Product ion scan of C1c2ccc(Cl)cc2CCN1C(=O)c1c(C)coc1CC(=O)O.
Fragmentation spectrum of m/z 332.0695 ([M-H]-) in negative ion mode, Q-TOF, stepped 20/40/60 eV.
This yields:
major [over 30%]: 165.0195 [C8H5O4-] / 288.0791 [C16H15ClNO2-] / 332.0689 [C17H15ClNO4-]. moderate [5 to 30%]: 93.0342 [C6H5O-] / 192.0222 [C10H7ClNO-] / 218.0376 [C12H9ClNO-] / 237.0795 [C15H11NO2-] / 246.0690 [C14H13ClNO-]. minor [up to 5%]: 95.0494 [C6H7O-] / 123.0460 [C7H7O2-] / 286.0663 [C16H13ClNO2-].
